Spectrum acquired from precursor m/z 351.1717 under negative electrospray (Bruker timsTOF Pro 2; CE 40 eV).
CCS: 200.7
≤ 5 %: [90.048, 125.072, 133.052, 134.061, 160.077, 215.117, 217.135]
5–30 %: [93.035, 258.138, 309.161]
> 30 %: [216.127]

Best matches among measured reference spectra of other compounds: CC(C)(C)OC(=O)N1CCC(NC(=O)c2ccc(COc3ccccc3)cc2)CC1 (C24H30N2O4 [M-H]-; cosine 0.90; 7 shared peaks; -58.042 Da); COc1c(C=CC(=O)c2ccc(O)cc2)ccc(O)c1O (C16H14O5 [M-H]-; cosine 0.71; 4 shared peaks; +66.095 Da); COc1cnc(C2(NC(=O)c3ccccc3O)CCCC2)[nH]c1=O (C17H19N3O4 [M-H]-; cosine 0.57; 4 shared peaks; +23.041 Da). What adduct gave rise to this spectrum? [M-H]-. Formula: C21H24N2O3. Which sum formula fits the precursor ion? C21H23N2O3-. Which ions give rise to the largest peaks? 258.138 C15H18N2O2-, 216.127 C13H16N2O-, 93.035 C6H5O-. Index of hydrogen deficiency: 11. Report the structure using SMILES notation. CC(=O)N1CCC(NC(=O)c2ccc(COc3ccccc3)cc2)CC1.
